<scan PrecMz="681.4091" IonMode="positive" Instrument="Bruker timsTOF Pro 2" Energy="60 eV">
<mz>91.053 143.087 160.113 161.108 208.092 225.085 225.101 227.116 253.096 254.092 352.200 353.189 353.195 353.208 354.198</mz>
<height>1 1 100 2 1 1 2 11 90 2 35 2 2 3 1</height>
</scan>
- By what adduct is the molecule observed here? [2M+Na]+
- Best-fit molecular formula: C19H27N3O2
- Assign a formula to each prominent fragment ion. 352.200 C19H27N3NaO2+; 253.096 C13H14N2NaO2+; 227.116 C12H16N2NaO+; 160.113 C11H14N+
- Identify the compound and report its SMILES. N(C(=O)CN1CCC(c2ccccc2)C1)C(=O)NC1CCCCC1
- Name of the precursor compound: 1-cyclohexyl-3-[2-(3-phenylpyrrolidin-1-yl)acetyl]urea
